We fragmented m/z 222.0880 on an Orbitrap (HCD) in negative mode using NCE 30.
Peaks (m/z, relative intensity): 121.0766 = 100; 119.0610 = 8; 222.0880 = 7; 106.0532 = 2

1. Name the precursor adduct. [M-H]-
2. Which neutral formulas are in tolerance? C8H15F2N3S (-0.9 ppm), C10H13N3O3 (-1.9 ppm), C5H14ClN7O (+2.0 ppm)
3. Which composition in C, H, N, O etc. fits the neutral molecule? C10H13N3O3
4. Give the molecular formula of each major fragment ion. 121.0766 C7H9N2-; 119.0610 C7H7N2-
5. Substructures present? carboxylic acid, lactam, pyrazole
6. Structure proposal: CN1C(=O)CC(C(=O)O)C1c1ccnn1C
